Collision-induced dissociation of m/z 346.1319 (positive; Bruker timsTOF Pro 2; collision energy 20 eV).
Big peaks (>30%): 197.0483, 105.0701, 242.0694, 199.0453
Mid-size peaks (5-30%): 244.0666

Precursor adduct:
[M+H]+
So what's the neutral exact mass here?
345.1244
Precursor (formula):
C18H21ClN3O2+
Can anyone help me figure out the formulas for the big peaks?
242.0694 C10H13ClN3O2+; 197.0483 C9H10ClN2O+; 105.0701 C8H9+
Q: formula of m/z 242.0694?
C10H13ClN3O2+
m/z 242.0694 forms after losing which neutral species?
C8H8
Deduce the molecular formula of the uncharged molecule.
C18H20ClN3O2
rdbe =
10
Structural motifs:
amide, aniline nitrogen, benzene ring, aryl chloride
Give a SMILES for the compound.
CC(=O)Nc1ccc(NCC(=O)NC(C)c2ccccc2)c(Cl)c1
Title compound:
2-[(2-chloro-4-acetamidophenyl)amino]-N-(1-phenylethyl)acetamide
